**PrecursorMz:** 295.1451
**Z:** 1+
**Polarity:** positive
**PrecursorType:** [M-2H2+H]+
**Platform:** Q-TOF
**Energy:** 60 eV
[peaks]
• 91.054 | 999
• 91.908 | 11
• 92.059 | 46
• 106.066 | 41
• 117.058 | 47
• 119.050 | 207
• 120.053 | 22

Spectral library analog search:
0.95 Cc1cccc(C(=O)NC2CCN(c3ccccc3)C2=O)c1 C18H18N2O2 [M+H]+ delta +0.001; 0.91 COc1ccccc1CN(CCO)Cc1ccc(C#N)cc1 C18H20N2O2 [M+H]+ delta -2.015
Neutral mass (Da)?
298.1681
State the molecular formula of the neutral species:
C18H22N2O2
Major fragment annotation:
106.066 C7H8N+; 91.054 C7H7+
Seeing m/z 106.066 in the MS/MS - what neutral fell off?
C11H11NO2
Which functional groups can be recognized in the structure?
amide, benzene ring, pyridine
Can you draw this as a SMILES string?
Cc1ccccc1CC(C)NC(=O)Cn1cccc(C)c1=O
What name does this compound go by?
2-(3-methyl-2-oxo-1,2-dihydropyridin-1-yl)-N-[1-(2-methylphenyl)propan-2-yl]acetamide
